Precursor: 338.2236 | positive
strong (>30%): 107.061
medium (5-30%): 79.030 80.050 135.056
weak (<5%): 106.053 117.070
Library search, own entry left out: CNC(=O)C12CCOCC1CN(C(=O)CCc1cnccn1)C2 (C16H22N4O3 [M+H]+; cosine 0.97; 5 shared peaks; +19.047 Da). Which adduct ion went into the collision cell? [M+H]+. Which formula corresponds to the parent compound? C21H27N3O. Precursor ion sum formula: C21H28N3O+. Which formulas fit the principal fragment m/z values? 135.056 C7H7N2O+; 107.061 C6H7N2+; 80.050 C5H6N+; 79.030 C4H3N2+. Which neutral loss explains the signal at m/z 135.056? C14H21N. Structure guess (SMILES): CC(C)c1ccc(C2CCCCN2C(=O)CCc2cnccn2)cc1. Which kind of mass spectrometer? Bruker timsTOF Pro 2. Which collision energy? 60 eV. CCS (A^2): 188.9.
